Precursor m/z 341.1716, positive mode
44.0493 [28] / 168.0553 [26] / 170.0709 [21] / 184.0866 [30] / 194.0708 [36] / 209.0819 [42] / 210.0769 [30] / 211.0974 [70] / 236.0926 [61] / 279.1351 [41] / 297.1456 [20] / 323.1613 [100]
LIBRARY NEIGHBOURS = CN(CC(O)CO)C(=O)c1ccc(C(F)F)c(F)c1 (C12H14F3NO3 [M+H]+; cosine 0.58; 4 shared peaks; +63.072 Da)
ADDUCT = [M+H]+
FORMULA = C17H20N6O2
PRECURSOR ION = C17H21N6O2+
SMILES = OCCNc1nc(N2CCOCC2)c2cnn(-c3ccccc3)c2n1
INSTRUMENT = Orbitrap ID-X
COLLISION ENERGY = NCE 60%
